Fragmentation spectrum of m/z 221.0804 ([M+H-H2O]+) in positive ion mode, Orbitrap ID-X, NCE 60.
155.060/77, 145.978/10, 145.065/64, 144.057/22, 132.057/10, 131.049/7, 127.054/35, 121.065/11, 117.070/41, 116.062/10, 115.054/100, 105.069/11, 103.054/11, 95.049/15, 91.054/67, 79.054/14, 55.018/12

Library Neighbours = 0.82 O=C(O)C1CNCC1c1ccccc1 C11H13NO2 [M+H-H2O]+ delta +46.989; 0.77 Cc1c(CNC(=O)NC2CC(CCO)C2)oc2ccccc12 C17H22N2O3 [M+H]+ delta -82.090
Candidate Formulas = C10H16F2O2S (-0.9 ppm), C7H15ClN4O3 (+1.8 ppm), C12H14O5 (-1.8 ppm), C13H15FOS (+3.9 ppm); 6 CHNOPSFCl formulas within 5 ppm
Formula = C12H14O5
Class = Benzenoids / Tetralins
Smiles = COc1cc2c(c(O)c1CO)C(=O)CCC2O
